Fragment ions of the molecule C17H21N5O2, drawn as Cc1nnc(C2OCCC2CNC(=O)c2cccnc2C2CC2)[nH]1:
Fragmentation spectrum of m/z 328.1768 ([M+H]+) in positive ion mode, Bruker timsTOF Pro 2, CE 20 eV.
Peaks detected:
pic 136.0877 / 3 "C7H10N3+"
pic 146.0607 / 17 "C9H8NO+"
pic 154.0982 / 11 "C7H12N3O+"
pic 163.0871 / 9 "C9H11N2O+"
pic 166.0982 / 49 "C8H12N3O+"
pic 175.0872 / 27 "C10H11N2O+"
pic 328.1772 / 100 "C17H22N5O2+"
Ion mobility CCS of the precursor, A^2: 181.0
